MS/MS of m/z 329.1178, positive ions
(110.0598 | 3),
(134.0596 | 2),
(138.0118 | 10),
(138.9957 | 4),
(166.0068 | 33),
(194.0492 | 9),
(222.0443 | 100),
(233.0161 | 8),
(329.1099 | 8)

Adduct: [M+H]+
Neutral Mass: 328.1106
Formula: C15H16N6OS
Smiles: CCn1nnc2c(SCC(=O)N(C)c3ccccc3)ncnc21
Instrument: Orbitrap ID-X
Collision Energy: NCE 30
